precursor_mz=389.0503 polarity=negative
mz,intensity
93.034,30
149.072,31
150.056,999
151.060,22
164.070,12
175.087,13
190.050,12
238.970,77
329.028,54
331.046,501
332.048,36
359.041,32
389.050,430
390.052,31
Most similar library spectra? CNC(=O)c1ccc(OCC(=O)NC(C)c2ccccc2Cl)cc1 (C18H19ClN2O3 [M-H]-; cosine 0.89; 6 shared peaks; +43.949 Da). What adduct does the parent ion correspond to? [M-H]-. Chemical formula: C18H19BrN2O3. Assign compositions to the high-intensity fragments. 359.041 C17H16BrN2O2-, 331.046 C16H16BrN2O-, 329.028 C16H14BrN2O-, 238.970 C10H8BrO2-, 150.056 C8H8NO2-, 149.072 C8H9N2O-. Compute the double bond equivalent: 10. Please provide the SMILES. CNC(=O)c1ccc(OCC(=O)NC(C)c2ccc(Br)cc2)cc1. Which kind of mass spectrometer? Bruker timsTOF Pro 2. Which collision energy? 20 eV. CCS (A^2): 183.9.
